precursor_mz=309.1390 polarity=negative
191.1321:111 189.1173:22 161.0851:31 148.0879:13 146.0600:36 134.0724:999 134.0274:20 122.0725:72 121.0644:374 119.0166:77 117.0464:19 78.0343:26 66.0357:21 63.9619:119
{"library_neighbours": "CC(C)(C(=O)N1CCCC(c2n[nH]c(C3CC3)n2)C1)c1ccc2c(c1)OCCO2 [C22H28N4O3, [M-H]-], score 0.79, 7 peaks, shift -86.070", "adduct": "[M-H]-", "formula": "C14H22N4O2S", "fragments": "134.0724 C7H8N3-; 119.0166 C4H7O2S-; 63.9619 O2S-", "smiles": "CC1(S(=O)(=O)N2CCCC(c3n[nH]c(C4CC4)n3)C2)CC1", "instrument": "Bruker timsTOF Pro 2", "collision_energy": "60 eV", "ccs": "185.2"}
